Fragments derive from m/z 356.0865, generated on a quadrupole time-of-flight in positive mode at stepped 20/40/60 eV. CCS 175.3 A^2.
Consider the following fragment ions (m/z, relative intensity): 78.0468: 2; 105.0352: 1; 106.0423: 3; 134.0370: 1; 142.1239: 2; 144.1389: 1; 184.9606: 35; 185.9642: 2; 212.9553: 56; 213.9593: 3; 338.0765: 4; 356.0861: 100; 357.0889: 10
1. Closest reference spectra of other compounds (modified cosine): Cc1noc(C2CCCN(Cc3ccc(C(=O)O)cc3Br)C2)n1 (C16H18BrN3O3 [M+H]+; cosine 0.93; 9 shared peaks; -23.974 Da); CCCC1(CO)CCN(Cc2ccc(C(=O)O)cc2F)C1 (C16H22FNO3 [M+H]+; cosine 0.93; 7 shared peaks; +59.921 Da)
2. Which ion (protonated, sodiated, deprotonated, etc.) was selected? [M+H]+
3. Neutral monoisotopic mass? 355.0783
4. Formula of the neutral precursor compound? C16H22BrNO3
5. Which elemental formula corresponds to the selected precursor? C16H23BrNO3+
6. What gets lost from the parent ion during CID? H2O (water) to 338.0765
7. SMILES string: CCCC1(CO)CCN(Cc2ccc(C(=O)O)cc2Br)C1
